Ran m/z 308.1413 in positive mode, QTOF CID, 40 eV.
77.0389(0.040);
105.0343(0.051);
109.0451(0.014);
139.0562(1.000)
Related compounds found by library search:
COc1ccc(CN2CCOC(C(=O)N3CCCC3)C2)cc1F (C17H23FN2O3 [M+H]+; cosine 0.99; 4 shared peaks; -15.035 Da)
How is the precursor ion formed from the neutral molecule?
[M+H]+
Elemental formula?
C15H18FN3O3
Assign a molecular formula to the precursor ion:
C15H19FN3O3+
Can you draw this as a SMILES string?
COc1ccc(CN2CC(O)CC2c2nc(C)no2)cc1F
